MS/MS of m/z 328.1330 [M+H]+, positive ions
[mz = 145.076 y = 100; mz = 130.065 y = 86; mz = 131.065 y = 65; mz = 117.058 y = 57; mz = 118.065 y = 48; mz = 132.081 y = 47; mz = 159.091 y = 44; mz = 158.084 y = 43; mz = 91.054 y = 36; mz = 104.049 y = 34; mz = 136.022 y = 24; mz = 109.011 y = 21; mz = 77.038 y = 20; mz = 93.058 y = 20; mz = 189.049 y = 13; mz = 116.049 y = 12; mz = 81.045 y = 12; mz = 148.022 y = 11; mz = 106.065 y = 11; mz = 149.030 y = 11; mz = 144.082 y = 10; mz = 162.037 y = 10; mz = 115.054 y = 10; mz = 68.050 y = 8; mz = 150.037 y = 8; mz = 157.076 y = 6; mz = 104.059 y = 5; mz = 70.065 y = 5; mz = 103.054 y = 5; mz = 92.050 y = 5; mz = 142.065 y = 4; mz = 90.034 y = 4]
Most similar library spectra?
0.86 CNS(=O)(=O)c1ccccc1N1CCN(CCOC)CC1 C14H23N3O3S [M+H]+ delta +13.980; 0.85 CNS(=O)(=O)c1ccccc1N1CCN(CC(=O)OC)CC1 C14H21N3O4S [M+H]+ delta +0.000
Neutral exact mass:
327.1253
Anyone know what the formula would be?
C14H21N3O4S
What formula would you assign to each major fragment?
159.091 C10H11N2+, 158.084 C10H10N2+, 136.022 C7H6NS+, 132.081 C9H10N+, 130.065 C9H8N+, 118.065 C8H8N+, 117.058 C8H7N+, 104.049 C7H6N+
Tentative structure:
CNS(=O)(=O)c1ccccc1N1CCN(C(C)C(=O)O)CC1
Instrument:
Bruker timsTOF Pro 2
CE:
60 eV
CCS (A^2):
167.9
